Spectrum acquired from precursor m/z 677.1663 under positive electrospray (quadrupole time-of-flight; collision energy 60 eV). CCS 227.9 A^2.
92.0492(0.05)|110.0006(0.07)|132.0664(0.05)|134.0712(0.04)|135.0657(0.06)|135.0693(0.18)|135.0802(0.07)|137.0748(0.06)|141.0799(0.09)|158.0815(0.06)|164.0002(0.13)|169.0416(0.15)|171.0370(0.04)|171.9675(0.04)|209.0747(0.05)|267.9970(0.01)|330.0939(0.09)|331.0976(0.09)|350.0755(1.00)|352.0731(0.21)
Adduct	[2M+Na]+
Formula	C15H18ClNO5
Precursor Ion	C30H36Cl2N2NaO10+
Fragments	350.0755 C15H18ClNNaO5+; 169.0416 C9H10ClO+; 141.0799 C7H11NO2+
Smiles	CC(Oc1cc(C)ccc1Cl)C(=O)N1CCOC(C(=O)O)C1
Name	4-[2-(2-chloro-5-methylphenoxy)propanoyl]morpholine-2-carboxylic acid
